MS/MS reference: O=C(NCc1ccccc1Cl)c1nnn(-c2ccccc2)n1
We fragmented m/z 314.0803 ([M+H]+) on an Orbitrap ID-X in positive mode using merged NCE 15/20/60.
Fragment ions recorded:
[65.0382 0.253], [92.0492 0.552], [93.0571 0.202], [125.0150 1.000] "C7H6Cl+", [162.0100 0.079], [180.0210 0.271], [181.0289 0.083], [206.0838 0.065], [229.0528 0.130], [241.0527 0.195], [251.1054 0.230], [314.0805 0.178] "C15H13ClN5O+"
